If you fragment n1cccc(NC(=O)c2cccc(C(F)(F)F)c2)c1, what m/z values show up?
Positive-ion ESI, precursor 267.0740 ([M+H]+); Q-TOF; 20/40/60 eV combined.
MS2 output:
95.029 6
95.060 5
96.045 23
121.040 4
145.026 66
173.022 32
247.068 4
267.075 100
